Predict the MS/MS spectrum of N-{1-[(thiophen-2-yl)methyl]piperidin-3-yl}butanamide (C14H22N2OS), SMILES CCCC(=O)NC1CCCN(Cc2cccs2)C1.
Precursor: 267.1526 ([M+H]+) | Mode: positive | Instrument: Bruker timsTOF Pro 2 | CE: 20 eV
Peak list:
mz,intensity
97.0108,999
169.1341,58
180.0847,52
267.1530,539
CCS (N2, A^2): 161.1
